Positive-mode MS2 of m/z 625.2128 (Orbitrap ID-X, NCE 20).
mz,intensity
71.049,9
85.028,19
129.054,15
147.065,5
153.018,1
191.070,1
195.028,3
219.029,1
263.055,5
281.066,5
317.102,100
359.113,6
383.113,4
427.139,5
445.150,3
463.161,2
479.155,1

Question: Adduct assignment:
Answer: [M+H]+
Question: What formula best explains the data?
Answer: C29H36O15
Question: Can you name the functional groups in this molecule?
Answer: ketone; phenol; alcohol; methoxy; glycoside; benzene ring
Question: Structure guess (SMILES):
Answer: COc1ccc(C2CC(=O)c3c(O)cc(OC4OC(COC5OC(C)C(O)C(O)C5O)C(O)C(O)C4O)cc3O2)cc1OC
Question: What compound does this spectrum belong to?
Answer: Methyl hesperidin
